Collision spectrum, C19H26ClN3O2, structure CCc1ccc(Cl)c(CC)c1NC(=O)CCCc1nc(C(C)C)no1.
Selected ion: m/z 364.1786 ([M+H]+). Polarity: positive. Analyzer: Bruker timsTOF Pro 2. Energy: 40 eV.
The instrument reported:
252.1157[0.18]
220.0896[0.16]
192.0580[0.15]
184.0890[0.22]
182.0738[0.09]
139.0508[1.00]
111.0556[0.59]
97.0287[0.24]
86.0604[0.23]
86.0240[0.10]
71.0606[0.09]
69.0086[0.10]
Collision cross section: 188.7
